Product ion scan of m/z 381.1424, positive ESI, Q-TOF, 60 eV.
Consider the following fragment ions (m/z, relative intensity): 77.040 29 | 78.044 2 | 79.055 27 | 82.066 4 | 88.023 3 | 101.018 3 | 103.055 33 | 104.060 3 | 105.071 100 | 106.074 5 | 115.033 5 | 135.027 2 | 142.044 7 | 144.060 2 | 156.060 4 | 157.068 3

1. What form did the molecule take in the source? [M+H]+
2. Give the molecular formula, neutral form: C17H24N4O2S2
3. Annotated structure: CCc1nsc(N2CCCN(S(=O)(=O)CCc3ccccc3)CC2)n1
